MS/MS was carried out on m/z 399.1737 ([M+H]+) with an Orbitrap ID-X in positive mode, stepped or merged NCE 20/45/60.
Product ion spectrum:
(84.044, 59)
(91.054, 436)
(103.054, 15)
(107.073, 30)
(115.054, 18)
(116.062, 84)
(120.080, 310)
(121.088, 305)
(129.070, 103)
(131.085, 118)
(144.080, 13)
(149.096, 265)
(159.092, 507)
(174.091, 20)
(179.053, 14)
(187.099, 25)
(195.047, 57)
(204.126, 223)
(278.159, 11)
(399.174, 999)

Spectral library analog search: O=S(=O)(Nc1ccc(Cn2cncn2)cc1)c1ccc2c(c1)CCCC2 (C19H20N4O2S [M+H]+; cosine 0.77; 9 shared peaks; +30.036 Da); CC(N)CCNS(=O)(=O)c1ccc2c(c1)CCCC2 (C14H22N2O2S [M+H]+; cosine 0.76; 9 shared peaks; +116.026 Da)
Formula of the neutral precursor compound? C22H26N2O3S
Q: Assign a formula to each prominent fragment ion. 204.126 C12H16N2O+, 159.092 C10H11N2+, 121.088 C8H11N+, 120.080 C8H10N+, 91.054 C7H7+
Which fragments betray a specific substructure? 91.054 = benzyl/tropylium
Note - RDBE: 11
Elucidated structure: Cc1ccc(N2CC(CNS(=O)(=O)c3ccc4c(c3)CCCC4)CC2=O)cc1
